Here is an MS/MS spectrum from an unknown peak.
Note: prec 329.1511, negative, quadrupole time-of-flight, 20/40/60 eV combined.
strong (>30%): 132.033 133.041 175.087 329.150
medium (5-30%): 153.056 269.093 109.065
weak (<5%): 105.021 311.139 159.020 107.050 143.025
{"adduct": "[M-H]-", "fragments": "269.093 C15H13N2O3-; 175.087 C10H11N2O-; 153.056 C8H9O3-; 133.041 C7H5N2O-; 132.033 C7H4N2O-; 109.065 C7H9O-", "formula": "C18H22N2O4", "groups": "carboxylic acid; amide; nitrile; benzene ring", "smiles": "CC(C)Oc1ccc(C#N)cc1NC(=O)CC1(C(=O)O)CCCC1"}
